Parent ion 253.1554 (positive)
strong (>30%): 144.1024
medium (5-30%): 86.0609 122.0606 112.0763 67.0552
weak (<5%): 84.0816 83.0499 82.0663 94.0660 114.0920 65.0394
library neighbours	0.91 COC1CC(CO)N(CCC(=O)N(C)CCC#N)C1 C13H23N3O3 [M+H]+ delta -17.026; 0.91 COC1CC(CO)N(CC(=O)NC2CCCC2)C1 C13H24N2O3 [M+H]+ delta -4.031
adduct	[M+H]+
candidate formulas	C10H21FN2O4 (-1.6 ppm), C13H20N2O3 (+2.9 ppm), C11H22F2N2S (+3.8 ppm); 10 CHNOPSFCl formulas within 10 ppm
formula	C13H20N2O3
fragments	144.1024 C7H14NO2+, 122.0606 C7H8NO+, 86.0609 C4H8NO+
smiles	COC1CC(CO)N(Cc2ncc(C3CC3)o2)C1
instrument	Bruker timsTOF Pro 2
collision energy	40 eV
ccs	160.8
